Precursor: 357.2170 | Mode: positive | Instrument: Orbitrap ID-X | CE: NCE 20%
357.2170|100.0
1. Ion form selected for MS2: [M+H]+
2. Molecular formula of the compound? C21H28N2O3
3. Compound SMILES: COc1cccc(OCC(O)CN2CCN(Cc3ccccc3)CC2)c1
